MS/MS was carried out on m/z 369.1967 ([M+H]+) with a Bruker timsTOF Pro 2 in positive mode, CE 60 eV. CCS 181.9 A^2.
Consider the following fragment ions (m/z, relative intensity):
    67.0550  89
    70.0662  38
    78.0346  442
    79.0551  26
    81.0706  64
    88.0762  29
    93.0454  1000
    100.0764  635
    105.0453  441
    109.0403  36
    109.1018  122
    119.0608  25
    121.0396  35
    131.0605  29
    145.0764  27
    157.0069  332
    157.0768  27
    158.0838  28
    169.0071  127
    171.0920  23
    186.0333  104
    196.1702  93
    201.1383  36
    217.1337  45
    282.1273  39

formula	C17H28N4O3S
fragments	157.0069 C5H5N2O2S+; 105.0453 C6H5N2+; 100.0764 C5H10NO+; 93.0454 C5H5N2+; 78.0346 C5H4N+
diagnostic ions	100.0764 = methylene-morpholinium
rdbe	6
smiles	NS(=O)(=O)c1cccnc1NCC1(CN2CCOCC2)CCCCC1
name	2-[({1-[(morpholin-4-yl)methyl]cyclohexyl}methyl)amino]pyridine-3-sulfonamide
